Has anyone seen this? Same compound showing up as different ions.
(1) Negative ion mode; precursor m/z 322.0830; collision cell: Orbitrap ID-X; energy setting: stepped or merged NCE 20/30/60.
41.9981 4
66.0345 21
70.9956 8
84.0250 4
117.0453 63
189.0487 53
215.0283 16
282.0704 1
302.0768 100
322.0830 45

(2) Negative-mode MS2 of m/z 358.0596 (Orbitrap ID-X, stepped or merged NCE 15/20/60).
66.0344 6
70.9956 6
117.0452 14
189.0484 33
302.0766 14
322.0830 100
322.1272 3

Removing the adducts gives 323.0903 from 322.0830 as [M-H]-; 323.0902 from 358.0596 as [M+Cl]-.
1. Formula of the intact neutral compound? C15H15F2N3OS
2. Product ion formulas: from the [M-H]- precursor, 302.0768 C15H13FN3OS-; 215.0283 C11H7N2OS-; 189.0487 C10H9N2S-; 117.0453 C7H5N2-; 66.0345 C4H4N-
3. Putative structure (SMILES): Cc1csc(-c2ccc(NC(=O)N3CCC(F)(F)C3)cc2)n1
